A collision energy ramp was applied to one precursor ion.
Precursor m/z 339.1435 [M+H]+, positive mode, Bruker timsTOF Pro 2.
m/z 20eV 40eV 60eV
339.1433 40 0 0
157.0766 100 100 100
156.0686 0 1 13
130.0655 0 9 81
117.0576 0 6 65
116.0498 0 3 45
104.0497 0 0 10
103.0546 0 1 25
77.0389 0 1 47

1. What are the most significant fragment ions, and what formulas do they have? 157.0766 C10H9N2+; 156.0686 C10H8N2+; 77.0389 C6H5+
2. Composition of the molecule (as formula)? C16H17F3N4O
3. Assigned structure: NC(=O)C1CN(Cc2ccn(-c3ccccc3)n2)CC1C(F)(F)F
